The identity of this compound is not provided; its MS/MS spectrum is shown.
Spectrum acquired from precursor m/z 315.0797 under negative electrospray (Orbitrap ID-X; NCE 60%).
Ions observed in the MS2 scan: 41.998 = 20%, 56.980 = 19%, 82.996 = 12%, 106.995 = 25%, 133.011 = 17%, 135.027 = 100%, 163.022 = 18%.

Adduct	[M-H]-
Formula	C16H16N2O3S
Smiles	Cc1noc(C)c1C(=O)NCC(c1ccco1)c1cccs1
